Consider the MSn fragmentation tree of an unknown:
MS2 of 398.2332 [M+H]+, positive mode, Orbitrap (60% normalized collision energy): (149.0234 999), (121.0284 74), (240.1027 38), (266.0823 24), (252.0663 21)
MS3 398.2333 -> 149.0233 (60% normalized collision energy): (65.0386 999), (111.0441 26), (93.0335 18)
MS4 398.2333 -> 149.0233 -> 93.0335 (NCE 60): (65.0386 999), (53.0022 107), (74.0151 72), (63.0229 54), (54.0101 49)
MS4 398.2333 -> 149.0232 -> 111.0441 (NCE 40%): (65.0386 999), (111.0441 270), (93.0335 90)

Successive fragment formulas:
C24H32NO4+ -(C16H27NO)-> C8H5O3+ -(C2O2)-> C6H5O+
Q: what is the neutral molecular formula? C24H31NO4
What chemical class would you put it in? Benzophenones
Suggested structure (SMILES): CCCCCCOC(=O)c1ccccc1C(=O)c1ccc(N(CC)CC)cc1O
Assigned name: Diethylamino hydroxybenzoyl hexyl benzoate
